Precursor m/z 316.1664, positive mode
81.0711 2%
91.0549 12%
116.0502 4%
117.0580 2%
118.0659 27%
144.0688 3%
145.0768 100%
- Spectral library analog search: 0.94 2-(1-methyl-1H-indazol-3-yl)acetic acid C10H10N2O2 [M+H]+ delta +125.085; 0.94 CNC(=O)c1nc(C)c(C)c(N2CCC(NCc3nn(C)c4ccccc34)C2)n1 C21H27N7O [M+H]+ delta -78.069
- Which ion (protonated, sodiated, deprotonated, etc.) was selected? [M+H]+
- Candidate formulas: C14H22FN3O4 (-1.0 ppm), C8H23FN7O3P (+2.3 ppm), C17H21N3O3 (+2.6 ppm); 33 CHNOPSFCl formulas within 10 ppm
- Which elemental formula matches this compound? C17H21N3O3
- Write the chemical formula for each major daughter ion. 145.0768 C9H9N2+; 118.0659 C8H8N+; 116.0502 C8H6N+; 91.0549 C7H7+
- SMILES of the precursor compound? Cc1ccc2[nH]c(CNC(=O)C(C(=O)O)C3CCCC3)nc2c1
- MS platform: Bruker timsTOF Pro 2
- Energy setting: 60 eV
- Collision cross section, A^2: 178.9
